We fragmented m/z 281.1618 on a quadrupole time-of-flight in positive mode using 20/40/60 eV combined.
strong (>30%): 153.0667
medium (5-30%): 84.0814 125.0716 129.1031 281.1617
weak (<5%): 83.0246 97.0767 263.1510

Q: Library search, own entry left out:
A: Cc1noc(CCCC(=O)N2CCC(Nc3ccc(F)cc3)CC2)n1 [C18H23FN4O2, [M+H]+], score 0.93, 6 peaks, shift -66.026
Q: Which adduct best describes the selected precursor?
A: [M+H]+
Q: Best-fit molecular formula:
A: C13H20N4O3
Q: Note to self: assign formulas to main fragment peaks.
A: 263.1510 C13H19N4O2+, 153.0667 C7H9N2O2+, 129.1031 C6H13N2O+, 125.0716 C6H9N2O+, 84.0814 C5H10N+
Q: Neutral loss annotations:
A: H2O (water) to 263.1510
Q: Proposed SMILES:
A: N1CCCCC(NC(=O)CCCc2nc(C)no2)C1=O
